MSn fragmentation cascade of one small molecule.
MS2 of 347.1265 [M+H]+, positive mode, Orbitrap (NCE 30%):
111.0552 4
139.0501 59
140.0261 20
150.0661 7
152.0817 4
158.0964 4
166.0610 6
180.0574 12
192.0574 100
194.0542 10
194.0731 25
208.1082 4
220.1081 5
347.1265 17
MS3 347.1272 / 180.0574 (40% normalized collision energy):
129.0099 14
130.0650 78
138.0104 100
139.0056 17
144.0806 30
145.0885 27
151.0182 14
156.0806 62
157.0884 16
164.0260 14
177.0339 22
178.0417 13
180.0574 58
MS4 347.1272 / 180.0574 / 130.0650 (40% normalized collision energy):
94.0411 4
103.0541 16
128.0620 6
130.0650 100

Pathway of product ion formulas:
C17H20ClN4O2+, minus C7H9N3O2 gives C10H11ClN+, minus CH3Cl gives C9H8N+
FORMULA: C17H19ClN4O2
SMILES: COc1nccc(C(=O)NCC2CCN(c3ccc(Cl)cc3)C2)n1
